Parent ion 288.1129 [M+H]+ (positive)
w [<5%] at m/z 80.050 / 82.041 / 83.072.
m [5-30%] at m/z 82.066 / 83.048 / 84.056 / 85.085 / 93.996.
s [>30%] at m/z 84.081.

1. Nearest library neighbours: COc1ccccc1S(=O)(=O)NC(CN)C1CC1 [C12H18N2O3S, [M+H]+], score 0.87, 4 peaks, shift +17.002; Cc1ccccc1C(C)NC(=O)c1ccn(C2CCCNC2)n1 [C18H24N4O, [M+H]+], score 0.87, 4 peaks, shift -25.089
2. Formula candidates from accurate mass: C8H11F2N9O (+0.6 ppm), C10H17N5O3S (+1.4 ppm), C10H15ClFN7 (-1.8 ppm), C9H22ClN3O3S (-4.9 ppm), C10H14FN5O4 (+9.2 ppm); 32 CHNOPSFCl formulas within 10 ppm
3. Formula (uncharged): C10H17N5O3S
4. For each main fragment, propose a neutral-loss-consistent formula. 93.996 CH4NO2S+; 84.081 C5H10N+; 84.056 C3H6N3+; 83.048 C5H7O+; 82.066 C5H8N+
5. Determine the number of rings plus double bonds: 5
6. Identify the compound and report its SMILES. CNC(=O)C1CCCCN1S(=O)(=O)c1cnnn1C
7. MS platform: Bruker timsTOF Pro 2
8. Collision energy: 60 eV
9. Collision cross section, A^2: 160.7
